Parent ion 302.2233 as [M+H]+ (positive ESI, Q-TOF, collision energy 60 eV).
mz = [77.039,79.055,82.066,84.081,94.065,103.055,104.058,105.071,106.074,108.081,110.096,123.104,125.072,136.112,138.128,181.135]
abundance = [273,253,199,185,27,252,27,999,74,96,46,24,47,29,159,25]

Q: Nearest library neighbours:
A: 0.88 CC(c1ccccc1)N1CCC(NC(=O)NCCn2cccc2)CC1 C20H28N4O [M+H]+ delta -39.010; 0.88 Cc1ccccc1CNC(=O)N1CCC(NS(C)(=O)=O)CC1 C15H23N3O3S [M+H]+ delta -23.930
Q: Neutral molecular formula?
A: C18H27N3O
Q: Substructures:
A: tertiary amine; urea; benzene ring; piperidine
Q: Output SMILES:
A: O=C(NC1CCN(CC(=C)C)CC1)NC(C)c1ccccc1
